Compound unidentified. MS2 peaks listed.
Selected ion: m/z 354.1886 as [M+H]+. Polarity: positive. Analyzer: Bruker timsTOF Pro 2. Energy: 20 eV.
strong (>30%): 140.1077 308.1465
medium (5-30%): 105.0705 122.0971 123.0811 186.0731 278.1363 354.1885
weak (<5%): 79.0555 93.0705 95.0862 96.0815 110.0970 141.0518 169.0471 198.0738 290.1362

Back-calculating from [M+H]+, 354.1886 - 1.0073 yields a neutral mass of 353.1813 Da.
Formula: C19H25F2NO3, +3.0 ppm, RDBE 7 (one of 37 candidates at 10 ppm).
Formulas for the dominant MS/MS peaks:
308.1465 C17H20F2NO2+, loss of ethanol (C2H6O)
278.1363 C16H18F2NO+, loss of C3H8O2
186.0731 C9H10F2NO+, loss of C10H16O2
141.0518 C8H7F2+, loss of C11H19NO3
140.1077 C8H14NO+, loss of C11H12F2O2
Fragment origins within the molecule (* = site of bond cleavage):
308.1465 *C1CC(NC(=O)CCc2cc(F)ccc2F)C12CCOCC2
186.0731 *NC(=O)CCc1cc(F)ccc1F
141.0518 *CCc1cc(F)ccc1F
140.1077 *NC1CC(*)C12CCOCC2
Structure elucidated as CCOC1CC(NC(=O)CCc2cc(F)ccc2F)C12CCOCC2; its formula is C19H25F2NO3.
